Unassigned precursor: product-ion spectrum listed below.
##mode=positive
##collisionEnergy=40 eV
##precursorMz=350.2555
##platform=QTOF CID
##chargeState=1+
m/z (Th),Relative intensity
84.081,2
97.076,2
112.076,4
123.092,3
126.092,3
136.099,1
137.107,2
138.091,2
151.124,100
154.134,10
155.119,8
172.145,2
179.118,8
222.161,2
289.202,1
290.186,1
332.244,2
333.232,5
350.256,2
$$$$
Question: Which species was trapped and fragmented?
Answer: [M+H]+
Question: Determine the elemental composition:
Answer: C18H31N5O2
Question: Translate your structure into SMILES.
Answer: n1(C)nc(CC)c(CC(=O)N2CCCC(C(=O)NCCN)C2)c1CC
